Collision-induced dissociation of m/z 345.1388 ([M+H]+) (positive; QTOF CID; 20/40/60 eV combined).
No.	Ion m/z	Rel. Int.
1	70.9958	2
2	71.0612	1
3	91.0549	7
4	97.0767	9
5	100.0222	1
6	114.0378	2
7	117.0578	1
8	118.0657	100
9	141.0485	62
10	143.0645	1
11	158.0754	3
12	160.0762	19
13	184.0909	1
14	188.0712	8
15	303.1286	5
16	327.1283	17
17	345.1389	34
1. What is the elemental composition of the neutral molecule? C17H20N4O2S
2. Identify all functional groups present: amide; aniline nitrogen; benzene ring; thiazole
3. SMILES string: c1cccc2c1N(C(C)=O)C(C(=O)NCc1csc(N(C)C)n1)C2
4. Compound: (2S)-1-acetyl-N-{[2-(dimethylamino)-1,3-thiazol-4-yl]methyl}-2,3-dihydro-1H-indole-2-carboxamide
